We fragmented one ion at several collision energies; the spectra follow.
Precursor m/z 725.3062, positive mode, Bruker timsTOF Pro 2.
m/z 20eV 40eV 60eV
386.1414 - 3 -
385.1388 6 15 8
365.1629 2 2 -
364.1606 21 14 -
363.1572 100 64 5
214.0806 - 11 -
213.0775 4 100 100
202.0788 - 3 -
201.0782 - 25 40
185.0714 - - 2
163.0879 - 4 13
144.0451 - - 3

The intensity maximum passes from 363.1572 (C19H19N6O2+) at low energy to 213.0775 (C11H9N4O+) at high energy.
{"adduct": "[2M+H]+", "fragments": "363.1572 C19H19N6O2+; 213.0775 C11H9N4O+; 201.0782 C10H9N4O+; 163.0879 C9H11N2O+", "formula": "C19H18N6O2", "smiles": "CC(=O)Nc1ccc(NCc2nnc3n(C)c(=O)c4ccccc4n23)cc1", "name": "N-{4-[({4-methyl-5-oxo-4H,5H-[1,2,4]triazolo[4,3-a]quinazolin-1-yl}methyl)amino]phenyl}acetamide"}
